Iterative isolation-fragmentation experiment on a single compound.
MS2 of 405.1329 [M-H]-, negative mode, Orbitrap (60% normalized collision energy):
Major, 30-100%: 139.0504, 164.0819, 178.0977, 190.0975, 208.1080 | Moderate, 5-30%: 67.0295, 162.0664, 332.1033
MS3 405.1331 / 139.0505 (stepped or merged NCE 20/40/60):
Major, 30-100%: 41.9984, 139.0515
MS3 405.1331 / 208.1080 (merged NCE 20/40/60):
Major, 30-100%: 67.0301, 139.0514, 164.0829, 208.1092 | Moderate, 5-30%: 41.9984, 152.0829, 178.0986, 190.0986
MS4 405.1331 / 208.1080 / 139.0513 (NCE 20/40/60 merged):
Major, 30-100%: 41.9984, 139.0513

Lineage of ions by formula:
C19H22ClN4O4-, minus C9H8ClNO2 gives C10H14N3O2-
{"formula": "C19H23ClN4O4", "smiles": "O(C)c1ccc(NC(=O)Cn2c(N3CCOCC3)nc(CC)cc2=O)cc1Cl", "name": "N-(3-CHLORO-4-METHOXYPHENYL)-2-[4-ETHYL-2-(MORPHOLIN-4-YL)-6-OXO-1,6-DIHYDROPYRIMIDIN-1-YL]ACETAMIDE"}
